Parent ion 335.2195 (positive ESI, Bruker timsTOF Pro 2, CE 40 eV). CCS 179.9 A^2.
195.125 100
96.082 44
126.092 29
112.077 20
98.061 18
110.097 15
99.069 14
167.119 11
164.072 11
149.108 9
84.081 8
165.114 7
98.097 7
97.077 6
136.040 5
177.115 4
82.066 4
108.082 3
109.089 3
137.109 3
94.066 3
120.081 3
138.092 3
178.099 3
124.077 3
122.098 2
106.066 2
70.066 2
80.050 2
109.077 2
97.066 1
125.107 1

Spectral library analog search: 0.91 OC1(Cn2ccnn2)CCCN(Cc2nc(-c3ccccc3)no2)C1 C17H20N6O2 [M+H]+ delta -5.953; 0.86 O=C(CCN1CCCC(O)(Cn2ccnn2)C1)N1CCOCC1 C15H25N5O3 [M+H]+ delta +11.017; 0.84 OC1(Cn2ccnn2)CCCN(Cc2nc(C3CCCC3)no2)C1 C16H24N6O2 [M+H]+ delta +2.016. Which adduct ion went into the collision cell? [M+H]+. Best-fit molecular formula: C16H26N6O2. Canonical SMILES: CC(C)CCc1noc(CN2CCCC(O)(Cn3ccnn3)C2)n1. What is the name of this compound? 1-{[3-(3-methylbutyl)-1,2,4-oxadiazol-5-yl]methyl}-3-[(1H-1,2,3-triazol-1-yl)methyl]piperidin-3-ol.
